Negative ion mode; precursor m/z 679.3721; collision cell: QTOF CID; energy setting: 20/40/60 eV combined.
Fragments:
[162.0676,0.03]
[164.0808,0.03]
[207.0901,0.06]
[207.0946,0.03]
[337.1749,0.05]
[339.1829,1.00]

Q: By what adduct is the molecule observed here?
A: [2M-H]-
Q: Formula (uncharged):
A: C19H24N4O2
Q: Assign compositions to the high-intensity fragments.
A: 339.1829 C19H23N4O2-, 207.0901 C9H11N4O2-, 162.0676 C8H8N3O-
Q: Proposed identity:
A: N-{[(1S,2S,4R)-2-hydroxy-4-(4H-1,2,4-triazol-3-yl)cyclopentyl]methyl}-4-(4-methylphenyl)but-3-enamide
Q: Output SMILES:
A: Cc1ccc(C=CCC(=O)NCC2CC(c3nnc[nH]3)CC2O)cc1
